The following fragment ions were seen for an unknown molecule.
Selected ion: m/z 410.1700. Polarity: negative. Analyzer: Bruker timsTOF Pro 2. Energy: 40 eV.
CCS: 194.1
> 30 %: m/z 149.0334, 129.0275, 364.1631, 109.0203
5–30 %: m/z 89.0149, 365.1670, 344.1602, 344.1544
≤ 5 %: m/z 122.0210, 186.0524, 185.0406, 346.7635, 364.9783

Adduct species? [M+HCOO]-
Exact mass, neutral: 365.1715
Ion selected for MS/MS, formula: C20H23F3N3O3-
What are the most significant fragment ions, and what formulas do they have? 364.1631 C19H21F3N3O-; 149.0334 C5H4F3N2-; 129.0275 C5H3F2N2-; 109.0203 C5H2FN2-; 89.0149 C5HN2-
Assignment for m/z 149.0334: C5H4F3N2-
What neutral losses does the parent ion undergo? CH2O2 (formic acid from the adduct) to 364.1631
Neutral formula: C19H22F3N3O
Equivalents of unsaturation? 9
Substructures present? amide, benzene ring, pyrazole, trifluoromethyl
Any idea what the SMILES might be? Cc1cccc(C2(CNC(=O)c3cnn(CC(F)(F)F)c3)CCCC2)c1
